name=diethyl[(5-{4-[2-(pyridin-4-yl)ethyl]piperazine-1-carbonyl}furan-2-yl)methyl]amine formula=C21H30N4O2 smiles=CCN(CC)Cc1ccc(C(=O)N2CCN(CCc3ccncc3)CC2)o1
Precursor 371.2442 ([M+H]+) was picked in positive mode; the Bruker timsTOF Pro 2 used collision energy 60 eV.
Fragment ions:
intense [30-100%]: 97.077,81.035,86.097,95.050,106.066
moderate [5-30%]: 109.029,177.103,96.069,98.084,107.049,95.060,188.118,124.077,78.034,67.055,151.064
CCS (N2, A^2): 181.6
